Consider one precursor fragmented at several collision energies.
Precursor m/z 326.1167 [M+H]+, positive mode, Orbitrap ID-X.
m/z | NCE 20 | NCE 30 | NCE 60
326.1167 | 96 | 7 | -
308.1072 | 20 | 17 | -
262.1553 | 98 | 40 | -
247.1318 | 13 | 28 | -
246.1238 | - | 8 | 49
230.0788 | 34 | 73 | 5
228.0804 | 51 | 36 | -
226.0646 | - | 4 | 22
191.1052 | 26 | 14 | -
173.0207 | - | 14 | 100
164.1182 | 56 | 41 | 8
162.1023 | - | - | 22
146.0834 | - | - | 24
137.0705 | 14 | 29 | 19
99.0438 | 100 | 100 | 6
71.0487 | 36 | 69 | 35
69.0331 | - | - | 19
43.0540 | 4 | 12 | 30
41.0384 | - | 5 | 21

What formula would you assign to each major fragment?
308.1072 C14H18N3O3S+; 262.1553 C14H20N3O2+; 247.1318 C13H17N3O2+; 246.1238 C13H16N3O2+; 228.0804 C9H14N3O2S+; 226.0646 C9H12N3O2S+; 191.1052 C10H13N3O+; 164.1182 C9H14N3+
What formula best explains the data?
C14H19N3O4S
Structural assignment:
CN1c2cc(NC(=O)C3CCOC3)c(C)cc2N(C)S1(=O)=O
